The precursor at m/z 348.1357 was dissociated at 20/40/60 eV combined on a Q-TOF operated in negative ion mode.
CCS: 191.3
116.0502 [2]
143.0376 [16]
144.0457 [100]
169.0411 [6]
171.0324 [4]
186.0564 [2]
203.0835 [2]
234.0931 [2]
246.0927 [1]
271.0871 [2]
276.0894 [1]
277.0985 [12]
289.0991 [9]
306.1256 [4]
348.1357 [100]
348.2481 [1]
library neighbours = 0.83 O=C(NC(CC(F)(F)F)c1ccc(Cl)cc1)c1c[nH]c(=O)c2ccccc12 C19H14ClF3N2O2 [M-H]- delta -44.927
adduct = [M-H]-
formula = C20H19N3O3
neutral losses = C2H2O (ketene) to 306.1256
groups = amide, benzene ring, pyridine
name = N-{2-[(1-oxo-1,2-dihydroisoquinolin-4-yl)formamido]-2-phenylethyl}acetamide
smiles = c1cccc(C(CNC(C)=O)NC(=O)c2c[nH]c(=O)c3ccccc23)c1
